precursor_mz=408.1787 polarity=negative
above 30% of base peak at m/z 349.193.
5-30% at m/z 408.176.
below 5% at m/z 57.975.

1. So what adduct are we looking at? [M-H]-
2. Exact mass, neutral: 409.1858
3. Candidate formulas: C20H31N3O2S2 (+0.5 ppm), C18H32ClNO7 (-1.8 ppm), C17H29F6NOS (-3.5 ppm), C16H31ClF3NO5 (+4.1 ppm); 51 CHNOPSFCl formulas within 5 ppm
4. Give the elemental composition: C20H31N3O2S2
5. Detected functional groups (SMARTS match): sulfonamide; benzene ring; long alkyl chain
6. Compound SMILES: CCCCCCCCCCCCc1ccc(S(=O)(=O)Nc2nncs2)cc1
7. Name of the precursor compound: 4-dodecyl-N-(1,3,4-thiadiazol-2-yl)benzenesulfonamide
8. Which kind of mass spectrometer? Orbitrap ID-X
9. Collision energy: NCE 30
